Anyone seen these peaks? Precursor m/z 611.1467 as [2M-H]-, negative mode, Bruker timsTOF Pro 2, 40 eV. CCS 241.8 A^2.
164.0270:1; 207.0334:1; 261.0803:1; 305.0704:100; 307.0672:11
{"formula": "C15H15ClN2O3", "smiles": "O=C(Cc1c[nH]c2ccc(Cl)cc12)NC1CC(C(=O)O)C1", "name": "(1r,3r)-3-[2-(5-chloro-1H-indol-3-yl)acetamido]cyclobutane-1-carboxylic acid"}
